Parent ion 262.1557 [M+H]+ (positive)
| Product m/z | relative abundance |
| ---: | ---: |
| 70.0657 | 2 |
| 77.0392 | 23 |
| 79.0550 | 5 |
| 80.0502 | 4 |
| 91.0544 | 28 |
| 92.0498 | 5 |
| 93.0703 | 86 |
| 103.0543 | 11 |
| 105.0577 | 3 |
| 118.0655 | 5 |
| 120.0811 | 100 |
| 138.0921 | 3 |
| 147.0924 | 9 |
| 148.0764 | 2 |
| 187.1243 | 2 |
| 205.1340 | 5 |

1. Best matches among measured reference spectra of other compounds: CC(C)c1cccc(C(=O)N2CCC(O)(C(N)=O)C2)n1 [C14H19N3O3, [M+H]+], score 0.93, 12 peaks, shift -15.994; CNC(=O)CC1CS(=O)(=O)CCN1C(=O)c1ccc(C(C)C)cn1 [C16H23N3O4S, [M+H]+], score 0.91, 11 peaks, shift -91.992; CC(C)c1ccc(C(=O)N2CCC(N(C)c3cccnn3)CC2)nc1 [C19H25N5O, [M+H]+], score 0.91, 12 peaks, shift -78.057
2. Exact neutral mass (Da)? 261.1477
3. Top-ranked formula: C14H19N3O2
4. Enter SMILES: CC1CN(C(=O)c2cccc(C(C)C)n2)CC(=O)N1
5. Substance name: 6-methyl-4-[6-(propan-2-yl)pyridine-2-carbonyl]piperazin-2-one
6. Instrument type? Bruker timsTOF Pro 2
7. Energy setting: 40 eV
8. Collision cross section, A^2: 162.4
